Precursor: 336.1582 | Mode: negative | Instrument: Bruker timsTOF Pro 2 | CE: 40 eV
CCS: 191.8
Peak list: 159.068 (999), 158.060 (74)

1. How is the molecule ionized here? [M-H]-
2. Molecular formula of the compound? C17H19N7O
3. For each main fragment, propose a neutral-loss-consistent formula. 159.068 C8H7N4-
4. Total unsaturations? 12
5. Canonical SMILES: c1nn(C)c2c1C(NC(=O)Nc1ccc(-n3cccn3)nc1)CCC2
6. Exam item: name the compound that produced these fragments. 3-(1-methyl-4,5,6,7-tetrahydro-1H-indazol-4-yl)-1-[6-(1H-pyrazol-1-yl)pyridin-3-yl]urea
